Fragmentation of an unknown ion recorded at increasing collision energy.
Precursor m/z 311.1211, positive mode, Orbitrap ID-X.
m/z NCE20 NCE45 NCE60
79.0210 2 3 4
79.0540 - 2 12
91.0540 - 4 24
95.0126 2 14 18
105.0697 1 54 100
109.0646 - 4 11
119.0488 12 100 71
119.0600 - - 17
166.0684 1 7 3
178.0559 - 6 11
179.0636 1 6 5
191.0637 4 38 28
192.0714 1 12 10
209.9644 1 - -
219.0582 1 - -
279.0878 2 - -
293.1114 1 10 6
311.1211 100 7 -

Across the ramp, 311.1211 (C18H19N2OS+) is the base peak at the low end and 105.0697 (C8H9+) at the high end.
Ion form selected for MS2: [M+H]+. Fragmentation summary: 293.1114 C18H17N2S+; 192.0714 C10H12N2S+; 191.0637 C10H11N2S+; 178.0559 C9H10N2S+; 119.0488 C8H7O+; 105.0697 C8H9+; 91.0540 C7H7+; 79.0540 C6H7+. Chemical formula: C18H18N2OS. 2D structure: Cc1ccc(C(=O)CSc2nc(C)c(C)c(C)c2C#N)cc1. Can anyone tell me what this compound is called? 4,5,6-trimethyl-2-{[2-(4-methylphenyl)-2-oxoethyl]sulfanyl}nicotinonitrile.
